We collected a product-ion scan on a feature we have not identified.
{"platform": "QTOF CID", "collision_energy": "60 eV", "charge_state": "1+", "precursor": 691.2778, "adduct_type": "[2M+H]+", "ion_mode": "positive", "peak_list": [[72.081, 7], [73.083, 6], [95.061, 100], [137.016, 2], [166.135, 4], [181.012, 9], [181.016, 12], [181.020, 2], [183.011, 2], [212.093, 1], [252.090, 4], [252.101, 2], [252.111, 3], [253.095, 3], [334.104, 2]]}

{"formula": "C17H20ClN5O", "groups": "tertiary amine; benzene ring; pyrazole; aryl chloride", "smiles": "CCCN(Cc1nnc(-c2ccccc2Cl)o1)Cc1c[nH]nc1C"}
